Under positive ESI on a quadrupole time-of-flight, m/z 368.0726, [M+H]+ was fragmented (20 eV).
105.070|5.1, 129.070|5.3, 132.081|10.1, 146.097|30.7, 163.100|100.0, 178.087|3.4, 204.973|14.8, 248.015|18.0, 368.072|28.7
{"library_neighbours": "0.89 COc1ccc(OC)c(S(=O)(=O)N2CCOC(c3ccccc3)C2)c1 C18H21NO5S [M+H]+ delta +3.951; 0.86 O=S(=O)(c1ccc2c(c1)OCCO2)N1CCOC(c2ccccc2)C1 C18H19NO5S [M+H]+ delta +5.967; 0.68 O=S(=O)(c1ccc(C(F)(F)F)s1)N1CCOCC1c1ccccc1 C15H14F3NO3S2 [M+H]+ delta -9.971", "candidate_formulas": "C17H18ClNO4S (+2.2 ppm), C10H12ClF6N5O (+5.1 ppm), C13H16F2NO7P (+5.7 ppm); 135 CHNOPSFCl formulas within 10 ppm", "formula": "C17H18ClNO4S", "precursor_ion": "C17H19ClNO4S+", "smiles": "COc1cc(Cl)ccc1S(=O)(=O)N1CCOC(c2ccccc2)C1", "name": "4-(4-chloro-2-methoxybenzenesulfonyl)-2-phenylmorpholine"}
